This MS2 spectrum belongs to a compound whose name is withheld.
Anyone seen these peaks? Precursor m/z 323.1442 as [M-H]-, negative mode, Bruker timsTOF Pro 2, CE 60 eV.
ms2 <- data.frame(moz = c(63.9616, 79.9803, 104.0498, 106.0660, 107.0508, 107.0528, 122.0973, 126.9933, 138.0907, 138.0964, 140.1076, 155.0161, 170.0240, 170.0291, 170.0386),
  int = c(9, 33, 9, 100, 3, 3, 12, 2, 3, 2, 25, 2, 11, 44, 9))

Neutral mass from [M-H]-: 323.1442 + 1.0073 = 324.1515 Da.
Filtering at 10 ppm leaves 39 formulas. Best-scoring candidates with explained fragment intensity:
C13H25FN2O4S -1.3 ppm, 92%
C16H24N2O3S +2.2 ppm, 95%
C10H25N6O2PS +5.4 ppm, 96%
C9H21FN8O2S +7.0 ppm, 96%
Result: C16H24N2O3S (+2.2 ppm, RDBE 6). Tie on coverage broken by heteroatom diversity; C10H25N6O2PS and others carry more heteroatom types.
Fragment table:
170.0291 C7H8NO2S-, loss of C9H15NO
140.1076 C8H14NO-, loss of C8H9NO2S
122.0973 C8H12N-, loss of C8H11NO3S
107.0508 C7H7O-, loss of C9H16N2O2S
106.0660 C7H8N-, loss of C9H15NO3S
79.9803 H2NO2S-, loss of C16H21NO
63.9616 O2S-, loss of C16H23N2O
It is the C16H24N2O3S compound drawn as Cc1ccc(S(=O)(=O)NCCC(=O)NC2CCCCC2)cc1.
